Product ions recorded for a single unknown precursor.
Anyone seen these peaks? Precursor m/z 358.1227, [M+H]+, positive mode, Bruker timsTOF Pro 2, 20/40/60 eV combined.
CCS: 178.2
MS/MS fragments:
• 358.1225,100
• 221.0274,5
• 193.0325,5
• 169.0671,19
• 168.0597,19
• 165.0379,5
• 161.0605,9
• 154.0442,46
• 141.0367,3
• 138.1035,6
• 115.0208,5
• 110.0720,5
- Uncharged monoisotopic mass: 357.1147
- Annotated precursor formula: C18H20N3O3S+
- Determine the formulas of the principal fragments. 168.0597 C7H10N3S+; 161.0605 C10H9O2+; 154.0442 C6H8N3S+
- Fragment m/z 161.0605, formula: C10H9O2+
- Fragment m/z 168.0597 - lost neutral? C11H10O3
- Candidate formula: C18H19N3O3S
- Note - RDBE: 11
- Annotated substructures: phenol, thioether, benzene ring
- Report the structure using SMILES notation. CCn1c(SCc2cc(=O)oc3c(C)c(O)ccc23)nnc1C1CC1
